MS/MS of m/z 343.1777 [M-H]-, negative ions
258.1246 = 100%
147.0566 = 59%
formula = C18H24N4O3
fragments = 258.1246 C14H16N3O2-; 147.0566 C8H7N2O-
rdbe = 9
smiles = Cc1nc2ccc(NC(=O)C3CCN(C(=O)NC(C)C)CC3)cc2o1
instrument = Bruker timsTOF Pro 2
collision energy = 40 eV
ccs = 200.6
